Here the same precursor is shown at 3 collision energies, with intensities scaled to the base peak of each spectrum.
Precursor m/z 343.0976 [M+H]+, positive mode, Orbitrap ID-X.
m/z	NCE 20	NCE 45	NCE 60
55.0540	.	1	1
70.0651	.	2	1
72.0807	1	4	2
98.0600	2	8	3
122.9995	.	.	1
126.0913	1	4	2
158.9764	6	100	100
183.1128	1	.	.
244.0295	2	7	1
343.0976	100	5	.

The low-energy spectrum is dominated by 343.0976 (C16H21Cl2N2O2+), the high-energy spectrum by 158.9764 (C7H5Cl2+).
1. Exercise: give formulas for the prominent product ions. 158.9764 C7H5Cl2+
2. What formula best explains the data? C16H20Cl2N2O2
3. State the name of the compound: 4-[(2,4-dichlorophenyl)methyl]-2-(pyrrolidine-1-carbonyl)morpholine
4. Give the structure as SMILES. O=C(C1CN(Cc2ccc(Cl)cc2Cl)CCO1)N1CCCC1
